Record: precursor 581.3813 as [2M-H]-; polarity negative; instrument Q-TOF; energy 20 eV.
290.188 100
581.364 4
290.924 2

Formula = C16H25N3O2
Fragments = 290.188 C16H24N3O2-
